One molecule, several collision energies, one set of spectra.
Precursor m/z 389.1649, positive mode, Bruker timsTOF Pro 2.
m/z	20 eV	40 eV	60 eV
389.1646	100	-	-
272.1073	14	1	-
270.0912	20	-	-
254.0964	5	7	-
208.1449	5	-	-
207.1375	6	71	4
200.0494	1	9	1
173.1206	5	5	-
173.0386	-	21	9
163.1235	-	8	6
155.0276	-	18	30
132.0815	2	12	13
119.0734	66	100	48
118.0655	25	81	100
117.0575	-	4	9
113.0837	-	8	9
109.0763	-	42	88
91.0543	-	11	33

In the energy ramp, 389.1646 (C19H25N4O3S+) starts as the base peak and 118.0655 (C8H8N+) ends as it.
Which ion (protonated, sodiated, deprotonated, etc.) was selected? [M+H]+
What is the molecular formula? C19H24N4O3S
Structure, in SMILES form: Cc1nn(CC(=O)NCC2CC2)c(C)c1S(=O)(=O)N1CCc2ccccc21
